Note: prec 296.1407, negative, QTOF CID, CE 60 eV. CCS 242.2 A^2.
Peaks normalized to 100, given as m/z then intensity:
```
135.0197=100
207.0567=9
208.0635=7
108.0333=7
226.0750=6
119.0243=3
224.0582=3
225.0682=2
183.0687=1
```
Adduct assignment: [M-H]-
Neutral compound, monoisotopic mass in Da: 297.1477
Report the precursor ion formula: C17H18N3O2-
Peak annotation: 208.0635 C13H8N2O-, 207.0567 C13H7N2O-, 135.0197 C6H3N2O2-
Interpret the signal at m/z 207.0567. C13H7N2O-
Name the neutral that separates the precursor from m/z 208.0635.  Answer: C4H10NO
Write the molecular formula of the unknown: C17H19N3O2
DBE: 10
Annotated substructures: amide, tertiary amine, benzene ring, pyridine, pyrrolidine
Can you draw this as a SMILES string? O=C(Nc1cnccc1O)c1cccc(CN2CCCC2)c1
